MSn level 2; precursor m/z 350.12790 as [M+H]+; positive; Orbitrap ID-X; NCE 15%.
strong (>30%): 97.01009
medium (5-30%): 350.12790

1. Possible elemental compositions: C15H19N5O3S (-0.7 ppm), C13H13F2N9O (-1.4 ppm), C10H20ClN9OS (+1.8 ppm), C8H22ClFN7O3P (+3.4 ppm), C12H20FN5O4S (-4.0 ppm); 39 CHNOPSFCl formulas within 5 ppm
2. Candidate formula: C15H19N5O3S
3. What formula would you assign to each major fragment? 97.01009 C5H5S+
4. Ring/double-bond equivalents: 9
5. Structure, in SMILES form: CC(O)C(=O)N1CCN(C(=O)c2cn(Cc3cccs3)nn2)CC1
